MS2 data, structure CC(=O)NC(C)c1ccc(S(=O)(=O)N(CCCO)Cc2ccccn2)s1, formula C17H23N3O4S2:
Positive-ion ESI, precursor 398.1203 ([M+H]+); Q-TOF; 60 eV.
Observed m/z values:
92.050   1000
121.077   627
93.058   584
126.038   162
111.027   109
142.033   75
149.108   75
135.093   58
80.050   53
107.061   44
147.092   39
65.040   36
120.081   34
119.061   29
117.058   27
70.066   27
